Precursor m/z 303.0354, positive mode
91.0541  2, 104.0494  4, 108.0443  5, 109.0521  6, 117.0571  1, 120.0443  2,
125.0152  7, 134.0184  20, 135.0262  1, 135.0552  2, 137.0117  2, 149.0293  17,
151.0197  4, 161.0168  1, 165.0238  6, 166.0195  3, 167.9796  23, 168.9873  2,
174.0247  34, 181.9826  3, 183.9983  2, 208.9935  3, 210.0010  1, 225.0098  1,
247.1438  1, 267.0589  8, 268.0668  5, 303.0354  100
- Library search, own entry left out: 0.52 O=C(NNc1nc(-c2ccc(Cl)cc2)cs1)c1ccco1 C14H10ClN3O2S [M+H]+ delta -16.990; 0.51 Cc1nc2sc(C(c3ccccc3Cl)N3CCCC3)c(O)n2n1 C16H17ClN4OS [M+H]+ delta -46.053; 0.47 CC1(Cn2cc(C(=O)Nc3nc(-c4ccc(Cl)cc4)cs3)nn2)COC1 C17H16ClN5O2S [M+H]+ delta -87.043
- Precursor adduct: [M+H]+
- Formula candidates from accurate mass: C9H10ClF3N2O4 (0.0 ppm), C15H11ClN2OS (+0.2 ppm), C12H6N4O6 (-2.0 ppm), C11H14Cl2F2O3 (-2.3 ppm), C18H4F2N2O (-3.5 ppm); 31 CHNOPSFCl formulas within 5 ppm
- What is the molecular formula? C15H11ClN2OS
- Which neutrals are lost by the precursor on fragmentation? ClH (hydrogen chloride) to 267.0589
- Assign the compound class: Benzene and substituted derivatives / Aniline and substituted anilines
- Translate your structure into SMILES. Oc1ccc(Nc2nc(-c3ccc(Cl)cc3)cs2)cc1
- What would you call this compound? SKI II
- MS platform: Orbitrap ID-X
- Which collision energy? merged NCE 20/60
